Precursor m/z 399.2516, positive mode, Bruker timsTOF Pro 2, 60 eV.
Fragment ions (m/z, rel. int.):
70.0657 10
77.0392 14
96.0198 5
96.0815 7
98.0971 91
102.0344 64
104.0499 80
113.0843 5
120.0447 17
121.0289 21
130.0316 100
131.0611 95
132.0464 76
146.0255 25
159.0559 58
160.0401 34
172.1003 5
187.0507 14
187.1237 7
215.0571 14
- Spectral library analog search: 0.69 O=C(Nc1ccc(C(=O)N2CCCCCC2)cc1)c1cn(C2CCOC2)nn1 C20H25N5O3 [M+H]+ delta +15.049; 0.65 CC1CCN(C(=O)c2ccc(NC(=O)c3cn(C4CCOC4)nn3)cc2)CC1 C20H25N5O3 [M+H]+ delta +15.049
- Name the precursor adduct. [M+H]+
- Uncharged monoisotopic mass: 398.2430
- Formula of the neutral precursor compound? C21H30N6O2
- Ion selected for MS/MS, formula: C21H31N6O2+
- Determine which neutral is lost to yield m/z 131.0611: C13H24N4O2
- Does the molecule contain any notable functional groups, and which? amide, tertiary amine, benzene ring, piperidine
- Propose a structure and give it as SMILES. CN1CCCC(N(C)C(=O)c2ccc(NC(=O)c3cn(C(C)(C)C)nn3)cc2)C1
